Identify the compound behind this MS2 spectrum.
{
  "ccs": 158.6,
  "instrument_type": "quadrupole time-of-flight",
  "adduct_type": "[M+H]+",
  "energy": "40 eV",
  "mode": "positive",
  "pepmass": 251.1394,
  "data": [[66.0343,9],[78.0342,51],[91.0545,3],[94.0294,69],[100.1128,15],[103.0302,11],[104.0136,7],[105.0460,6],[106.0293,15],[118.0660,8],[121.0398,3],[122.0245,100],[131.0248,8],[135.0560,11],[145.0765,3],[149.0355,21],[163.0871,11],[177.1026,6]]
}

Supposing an [M+H]+ ion, M works out to 251.1394 - 1.0073 = 250.1321 Da.
Got 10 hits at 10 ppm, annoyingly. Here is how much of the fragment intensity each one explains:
C13H18N2O3 +1.5 ppm, 98%
C8H19ClN6O +4.9 ppm, 38%
C7H19N6O2P +5.6 ppm, 15%
C11H15FN6 -8.4 ppm, 35%
Taking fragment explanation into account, C13H18N2O3 ranks highest (+1.5 ppm; RDBE 6).
Proposed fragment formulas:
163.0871 C9H11N2O+, loss of C4H8O2
149.0355 C7H5N2O2+, loss of C6H14O
135.0560 C7H7N2O+, loss of C6H12O2
122.0245 C6H4NO2+, loss of C7H15NO
106.0293 C6H4NO+, loss of C7H15NO2
100.1128 C6H14N+, loss of C7H5NO3
94.0294 C5H4NO+, loss of C8H15NO2
78.0342 C5H4N+, loss of C8H15NO3
66.0343 C4H4N+, loss of C9H15NO3
Identity: 6-(dipropylcarbamoyl)pyridine-2-carboxylic acid, C13H18N2O3, structure CCCN(CCC)C(=O)c1cccc(C(=O)O)n1.
